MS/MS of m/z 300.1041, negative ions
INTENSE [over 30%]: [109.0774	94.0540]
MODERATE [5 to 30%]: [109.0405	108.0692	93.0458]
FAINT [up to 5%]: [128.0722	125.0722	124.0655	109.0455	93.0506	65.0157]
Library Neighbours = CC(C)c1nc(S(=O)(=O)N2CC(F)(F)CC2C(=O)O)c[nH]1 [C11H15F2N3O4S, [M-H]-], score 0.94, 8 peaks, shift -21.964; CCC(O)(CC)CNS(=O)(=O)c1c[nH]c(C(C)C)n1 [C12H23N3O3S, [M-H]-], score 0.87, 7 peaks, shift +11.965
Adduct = [M-H]-
Formula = C12H19N3O4S
Smiles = CC(C)c1nc(S(=O)(=O)N2C(C)CCC2C(=O)O)c[nH]1
Instrument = Bruker timsTOF Pro 2
Collision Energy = 60 eV
Ccs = 164.6
